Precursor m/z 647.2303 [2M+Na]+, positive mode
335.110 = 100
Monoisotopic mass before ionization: 312.1198. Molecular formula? C14H15F3N4O. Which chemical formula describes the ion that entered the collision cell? C28H30F6N8NaO2+. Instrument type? Bruker timsTOF Pro 2. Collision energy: 40 eV. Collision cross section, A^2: 228.2.
